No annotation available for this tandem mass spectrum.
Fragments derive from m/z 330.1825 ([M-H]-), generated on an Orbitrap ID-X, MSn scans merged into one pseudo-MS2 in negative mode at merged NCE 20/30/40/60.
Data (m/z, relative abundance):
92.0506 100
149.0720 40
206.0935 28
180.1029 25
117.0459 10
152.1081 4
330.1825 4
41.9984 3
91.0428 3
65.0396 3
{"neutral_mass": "331.1896", "precursor_ion": "C18H24N3O3-", "fragments": "206.0935 C10H12N3O2-; 180.1029 C10H14NO2-; 152.1081 C9H14NO-; 149.0720 C8H9N2O-; 117.0459 C7H5N2-; 92.0506 C6H6N-; 41.9984 CNO-", "diagnostic_ions": "41.9984 = cyanate", "formula": "C18H25N3O3", "rdbe": "8", "groups": "amide, benzene ring", "smiles": "C(CC1CCCC1)C(=O)NCC(=O)Nc1ccc(C(=O)NC)cc1"}
